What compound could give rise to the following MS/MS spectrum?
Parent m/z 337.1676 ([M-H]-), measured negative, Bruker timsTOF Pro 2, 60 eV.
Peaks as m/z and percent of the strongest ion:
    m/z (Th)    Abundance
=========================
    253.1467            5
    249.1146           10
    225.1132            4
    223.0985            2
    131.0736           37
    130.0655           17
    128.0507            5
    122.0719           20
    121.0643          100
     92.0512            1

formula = C19H22N4O2
smiles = O=C(O)c1cccc2c1CCCN2Cc1nnc(C2CC2)n1C1CC1
